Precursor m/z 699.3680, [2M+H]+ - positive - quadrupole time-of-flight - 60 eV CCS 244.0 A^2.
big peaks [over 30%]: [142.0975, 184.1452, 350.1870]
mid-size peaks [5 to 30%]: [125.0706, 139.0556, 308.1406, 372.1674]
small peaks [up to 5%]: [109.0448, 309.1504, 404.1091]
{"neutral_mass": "349.1802", "formula": "C18H24FN3O3", "fragments": "350.1870 C18H25FN3O3+; 308.1406 C15H19FN3O3+; 184.1452 C9H18N3O+; 142.0975 C6H12N3O+; 139.0556 C8H8FO+; 125.0706 C6H9N2O+", "name": "(3aR,7aS)-5-[2-(5-fluoro-2-methoxyphenyl)acetyl]-1-(propan-2-yl)-octahydro-1H-imidazo[4,5-c]pyridin-2-one", "smiles": "COc1ccc(F)cc1CC(=O)N1CCC2C(C1)NC(=O)N2C(C)C"}
